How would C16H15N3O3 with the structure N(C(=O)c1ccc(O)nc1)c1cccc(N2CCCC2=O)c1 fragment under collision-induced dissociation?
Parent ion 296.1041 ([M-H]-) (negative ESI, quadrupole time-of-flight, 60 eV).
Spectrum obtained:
HIGH: m/z 94.0303 [C5H4NO-]
MID: m/z 91.0301 [C5H3N2-]	93.0221 [C5H3NO-]	157.0767 [C10H9N2-]	175.0876 [C10H11N2O-]
LOW: m/z 84.0457 [C4H6NO-]	107.0608 [C6H7N2-]	119.0612 [C7H7N2-]
